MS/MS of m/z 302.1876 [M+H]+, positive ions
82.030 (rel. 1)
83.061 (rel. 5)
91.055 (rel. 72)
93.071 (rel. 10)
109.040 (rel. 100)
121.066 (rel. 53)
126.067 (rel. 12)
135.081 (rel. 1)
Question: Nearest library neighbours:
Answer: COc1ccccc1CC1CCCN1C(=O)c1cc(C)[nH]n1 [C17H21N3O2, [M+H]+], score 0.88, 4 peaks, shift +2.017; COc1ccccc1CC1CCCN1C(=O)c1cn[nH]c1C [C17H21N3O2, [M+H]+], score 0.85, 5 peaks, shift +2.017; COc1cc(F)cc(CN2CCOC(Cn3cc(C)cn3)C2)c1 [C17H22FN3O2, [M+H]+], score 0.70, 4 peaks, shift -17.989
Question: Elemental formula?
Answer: C17H23N3O2
Question: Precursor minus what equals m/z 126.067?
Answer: C12H16O
Question: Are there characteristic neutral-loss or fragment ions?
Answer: 91.055 = benzyl/tropylium
Question: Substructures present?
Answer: amide; methoxy; benzene ring; pyrazole
Question: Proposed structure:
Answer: COc1ccccc1CC(NC(=O)c1cnn(C)c1)C(C)C
Question: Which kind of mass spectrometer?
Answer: Bruker timsTOF Pro 2
Question: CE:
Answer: 40 eV
